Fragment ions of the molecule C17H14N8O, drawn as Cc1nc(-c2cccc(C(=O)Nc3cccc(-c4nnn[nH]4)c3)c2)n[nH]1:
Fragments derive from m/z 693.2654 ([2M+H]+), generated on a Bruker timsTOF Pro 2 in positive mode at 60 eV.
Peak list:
strong (>30%): 186.0663 [C10H8N3O+]
medium (5-30%): 132.0460 158.0723 [C9H8N3+] 291.1220
weak (<5%): 78.0324 158.0758 160.0859 [C9H10N3+] 291.1351 292.1302 320.1268
Ion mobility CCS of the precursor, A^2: 267.3
